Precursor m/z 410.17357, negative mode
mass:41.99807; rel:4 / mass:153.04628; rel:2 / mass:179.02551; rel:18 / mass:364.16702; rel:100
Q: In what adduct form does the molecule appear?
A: [M+HCOO]-
Q: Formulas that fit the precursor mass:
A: C18H24FN3O4 (+0.8 ppm), C21H23F4N (-3.5 ppm), C19H25F2N3S (+4.5 ppm), C11H21F2N9O3 (+5.0 ppm); 29 CHNOPSFCl formulas within 5 ppm
Q: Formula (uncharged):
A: C18H24FN3O4
Q: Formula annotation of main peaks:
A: 364.16702 C18H23FN3O4-, 41.99807 CNO-
Q: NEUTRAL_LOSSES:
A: CH2O2 (formic acid from the adduct) to 364.16702
Q: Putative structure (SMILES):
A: NC(=O)c1cc(NC(=O)N2CCOCC2C2CCCCC2O)ccc1F
Q: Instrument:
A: Orbitrap ID-X
Q: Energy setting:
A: 20% (normalized)
